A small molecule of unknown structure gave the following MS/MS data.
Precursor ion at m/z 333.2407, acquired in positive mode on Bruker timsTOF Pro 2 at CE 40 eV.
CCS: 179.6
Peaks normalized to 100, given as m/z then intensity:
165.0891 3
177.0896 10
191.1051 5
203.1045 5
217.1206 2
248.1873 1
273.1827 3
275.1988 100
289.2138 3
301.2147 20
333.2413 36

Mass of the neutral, [M+H]+ basis: 333.2407 - 1.0073 = 332.2334 Da
Mass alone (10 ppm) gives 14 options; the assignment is C17H28N6O, error +2.9 ppm, RDBE 7.
Key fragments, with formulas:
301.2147 C16H25N6+, loss of methanol (CH4O)
289.2138 C15H25N6+, loss of C2H4O
275.1988 C14H23N6+, loss of C3H6O
273.1827 C14H21N6+, loss of C3H8O
203.1045 C9H11N6+, loss of C8H18O
191.1051 C8H11N6+, loss of C9H18O
177.0896 C7H9N6+, loss of C10H20O
Substructures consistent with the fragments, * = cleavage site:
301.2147 *CCn1c(-c2ccnn2C)nnc1N1CCCC(C)(C)CC1
289.2138 *Cn1c(-c2ccnn2C)nnc1N1CCCC(C)(C)CC1
275.1988 *n1c(-c2ccnn2C)nnc1N1CCCC(C)(C)CC1
273.1827 *n1c(-c2ccnn2C)nnc1N1CCCC(C)(C)CC1
All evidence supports C17H28N6O with the connectivity COCCn1c(-c2ccnn2C)nnc1N1CCCC(C)(C)CC1.
